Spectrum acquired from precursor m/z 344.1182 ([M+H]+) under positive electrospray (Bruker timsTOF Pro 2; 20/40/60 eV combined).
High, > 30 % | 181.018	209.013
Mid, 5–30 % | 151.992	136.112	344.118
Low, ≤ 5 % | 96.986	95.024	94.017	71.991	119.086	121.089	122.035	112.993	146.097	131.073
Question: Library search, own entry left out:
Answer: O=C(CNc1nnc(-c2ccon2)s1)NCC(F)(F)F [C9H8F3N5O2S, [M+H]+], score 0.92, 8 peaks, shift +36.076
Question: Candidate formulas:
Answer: C16H17N5O2S (+1.8 ppm), C13H21ClF3N3S (+3.6 ppm), C14H16F3N5S (+9.0 ppm); 71 CHNOPSFCl formulas within 10 ppm
Question: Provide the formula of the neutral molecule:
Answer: C16H17N5O2S
Question: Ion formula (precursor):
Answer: C16H18N5O2S+
Question: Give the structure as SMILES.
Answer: Cc1cc(C)c(NC(=O)CNc2nnc(-c3ccon3)s2)c(C)c1
